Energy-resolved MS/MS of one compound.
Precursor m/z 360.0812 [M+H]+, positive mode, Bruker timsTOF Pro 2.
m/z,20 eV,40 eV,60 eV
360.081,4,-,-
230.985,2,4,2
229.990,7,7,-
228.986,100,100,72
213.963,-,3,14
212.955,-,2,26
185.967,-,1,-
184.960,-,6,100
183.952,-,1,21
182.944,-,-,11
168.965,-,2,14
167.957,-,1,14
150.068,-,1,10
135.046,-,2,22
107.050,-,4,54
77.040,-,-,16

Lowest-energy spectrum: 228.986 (C9H10BrO2+) on top. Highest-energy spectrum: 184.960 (C7H6BrO+) on top.
FORMULA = C15H22BrNO4
SMILES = COc1cc(Br)c(CNCC2(O)CCOCC2)cc1OC
NAME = 4-({[(2-bromo-4,5-dimethoxyphenyl)methyl]amino}methyl)oxan-4-ol
